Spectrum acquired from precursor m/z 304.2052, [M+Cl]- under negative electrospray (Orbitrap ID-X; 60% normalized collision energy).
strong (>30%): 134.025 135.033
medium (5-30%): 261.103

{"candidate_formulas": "C16H31NO2 (+1.2 ppm)", "formula": "C16H31NO2", "precursor_ion": "C16H31ClNO2-"}
